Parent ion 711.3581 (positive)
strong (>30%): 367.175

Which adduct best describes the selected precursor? [2M+Na]+. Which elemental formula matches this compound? C18H24N4O3. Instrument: Bruker timsTOF Pro 2. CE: stepped 20/40/60 eV. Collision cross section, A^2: 263.6.
